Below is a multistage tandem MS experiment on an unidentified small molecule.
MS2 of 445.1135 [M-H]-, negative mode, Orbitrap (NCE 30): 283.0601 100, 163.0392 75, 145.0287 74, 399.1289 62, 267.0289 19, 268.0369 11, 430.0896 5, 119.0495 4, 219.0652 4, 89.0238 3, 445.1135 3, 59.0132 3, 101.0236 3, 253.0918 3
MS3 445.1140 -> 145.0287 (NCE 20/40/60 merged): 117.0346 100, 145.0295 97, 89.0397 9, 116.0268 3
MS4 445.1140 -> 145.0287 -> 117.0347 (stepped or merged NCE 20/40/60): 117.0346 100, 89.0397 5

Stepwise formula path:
C22H21O10- -(C13H16O8)-> C9H5O2- -(CO)-> C8H5O-
{"formula": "C22H22O10", "class": "Phenylpropanoids and polyketides > Flavonoids", "smiles": "COc1c(OC2OC(CO)C(O)C(O)C2O)cc2oc(-c3ccccc3)cc(=O)c2c1O", "name": "Oroxylin 7-O-glucoside"}
